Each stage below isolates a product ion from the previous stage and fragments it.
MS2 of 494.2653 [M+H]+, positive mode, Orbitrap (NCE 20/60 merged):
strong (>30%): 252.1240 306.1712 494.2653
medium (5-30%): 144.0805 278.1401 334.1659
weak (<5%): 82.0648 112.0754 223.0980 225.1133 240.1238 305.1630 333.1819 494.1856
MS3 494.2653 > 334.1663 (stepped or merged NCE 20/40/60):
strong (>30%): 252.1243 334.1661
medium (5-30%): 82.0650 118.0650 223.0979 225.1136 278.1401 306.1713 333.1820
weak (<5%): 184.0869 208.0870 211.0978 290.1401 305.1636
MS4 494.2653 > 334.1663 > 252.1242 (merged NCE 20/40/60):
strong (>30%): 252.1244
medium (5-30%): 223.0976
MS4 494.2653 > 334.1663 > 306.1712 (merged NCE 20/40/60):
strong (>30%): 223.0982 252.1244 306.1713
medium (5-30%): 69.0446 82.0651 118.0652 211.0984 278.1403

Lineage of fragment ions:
C29H32N7O+ -(C10H12N2)-> C19H20N5O+ -(C5H6O)-> C14H14N5+
C29H32N7O+ -(C10H12N2)-> C19H20N5O+ -(CO)-> C18H20N5+
Which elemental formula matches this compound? C29H31N7O. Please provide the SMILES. Cc1nnc(N2CCC(C(=O)NCCc3c[nH]c4ccccc34)CC2)c2nn(-c3ccccc3)c(C)c12. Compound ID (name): 1-{3,4-DIMETHYL-2-PHENYL-2H-PYRAZOLO[3,4-D]PYRIDAZIN-7-YL}-N-[2-(1H-INDOL-3-YL)ETHYL]PIPERIDINE-4-CARBOXAMIDE.
